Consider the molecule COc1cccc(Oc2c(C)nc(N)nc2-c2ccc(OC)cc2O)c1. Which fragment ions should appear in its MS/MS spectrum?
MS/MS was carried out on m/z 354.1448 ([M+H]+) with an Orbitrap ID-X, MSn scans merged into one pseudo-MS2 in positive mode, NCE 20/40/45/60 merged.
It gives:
354.1448,46 (C19H20N3O4+); 231.1002,34; 230.0924,63 (C12H12N3O2+); 216.0768,40 (C11H10N3O2+); 215.0690,100; 214.0976,7 (C12H12N3O+); 202.0975,44 (C11H12N3O+); 201.0533,67 (C10H7N3O2+); 187.0740,75 (C10H9N3O+); 173.0585,43; 158.0713,13; 144.0557,10; 132.0683,6; 118.0525,11; 117.0573,6; 103.0416,6
